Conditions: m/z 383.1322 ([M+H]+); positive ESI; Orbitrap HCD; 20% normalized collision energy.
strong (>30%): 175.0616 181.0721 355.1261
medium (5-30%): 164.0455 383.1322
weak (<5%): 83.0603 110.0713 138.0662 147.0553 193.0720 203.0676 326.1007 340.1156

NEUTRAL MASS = 382.1250
FORMULA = C15H14N10O3
PRECURSOR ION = C15H15N10O3+
SMILES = Cn1ccnc1C1(CNC(=O)c2ccc(-c3nn[nH]n3)cn2)NC(=O)NC1=O
